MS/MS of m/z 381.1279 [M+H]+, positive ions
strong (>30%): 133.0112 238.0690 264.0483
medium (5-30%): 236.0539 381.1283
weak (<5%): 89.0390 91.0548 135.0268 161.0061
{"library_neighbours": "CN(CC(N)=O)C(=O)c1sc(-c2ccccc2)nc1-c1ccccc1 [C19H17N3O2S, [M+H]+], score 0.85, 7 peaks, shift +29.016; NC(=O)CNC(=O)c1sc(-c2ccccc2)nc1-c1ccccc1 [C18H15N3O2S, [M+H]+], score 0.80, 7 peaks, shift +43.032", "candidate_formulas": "C11H27ClFN4O3PS (-2.1 ppm), C21H20N2O3S (+3.1 ppm), C16H27Cl2N2O2P (+5.0 ppm); 141 CHNOPSFCl formulas within 10 ppm", "formula": "C21H20N2O3S", "smiles": "O=C(NCC1COCCO1)c1sc(-c2ccccc2)nc1-c1ccccc1", "instrument": "Bruker timsTOF Pro 2", "collision_energy": "40 eV", "ccs": "192.7"}
